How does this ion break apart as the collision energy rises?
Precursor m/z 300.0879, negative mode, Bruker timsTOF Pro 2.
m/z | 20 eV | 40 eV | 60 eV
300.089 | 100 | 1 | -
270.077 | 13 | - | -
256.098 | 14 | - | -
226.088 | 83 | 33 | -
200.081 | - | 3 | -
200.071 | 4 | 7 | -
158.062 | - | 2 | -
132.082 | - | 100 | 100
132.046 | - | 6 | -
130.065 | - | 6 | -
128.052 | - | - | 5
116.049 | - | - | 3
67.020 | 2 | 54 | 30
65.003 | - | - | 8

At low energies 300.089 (C16H14NO5-) dominates the spectrum; 132.082 (C9H10N-) does so at high energies.
{"adduct": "[M-H]-", "fragments": "270.077 C15H12NO4-; 256.098 C15H14NO3-; 226.088 C14H12NO2-; 132.082 C9H10N-; 67.020 C4H3O-", "formula": "C16H15NO5", "smiles": "O=C(Nc1ccc(C2CC2C(=O)O)cc1)c1coc(CO)c1"}
